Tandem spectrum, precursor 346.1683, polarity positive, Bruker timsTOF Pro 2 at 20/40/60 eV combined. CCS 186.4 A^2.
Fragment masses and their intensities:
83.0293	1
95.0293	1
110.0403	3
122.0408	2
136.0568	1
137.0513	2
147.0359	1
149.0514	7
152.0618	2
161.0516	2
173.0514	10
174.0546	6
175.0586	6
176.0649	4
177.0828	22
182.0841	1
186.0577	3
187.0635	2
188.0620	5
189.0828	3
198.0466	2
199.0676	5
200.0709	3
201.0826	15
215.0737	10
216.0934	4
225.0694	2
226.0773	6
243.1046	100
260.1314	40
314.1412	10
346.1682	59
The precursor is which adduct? [M+H]+. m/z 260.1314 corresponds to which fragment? C13H15FN5+. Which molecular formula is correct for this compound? C17H20FN5O2. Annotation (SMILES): COCCC(=O)NCCCc1nn(-c2ccc(F)cc2)c(N)c1C#N.
